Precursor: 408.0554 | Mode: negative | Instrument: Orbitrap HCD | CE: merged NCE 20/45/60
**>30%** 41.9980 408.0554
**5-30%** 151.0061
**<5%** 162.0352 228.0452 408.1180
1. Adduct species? [M-H]-
2. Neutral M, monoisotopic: 409.0629
3. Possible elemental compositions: C21H13ClFN3O3 (-0.7 ppm), C13H17ClFN5O5S (+0.9 ppm), C12H19Cl2F6NO3 (-4.7 ppm); 112 CHNOPSFCl formulas within 5 ppm
4. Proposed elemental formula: C21H13ClFN3O3
5. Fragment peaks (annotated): 162.0352 C12H4N-; 151.0061 C7H4ClN2-; 41.9980 CNO-
6. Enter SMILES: O=C(Cn1cccc(-c2nc(-c3ccccc3Cl)no2)c1=O)c1ccc(F)cc1
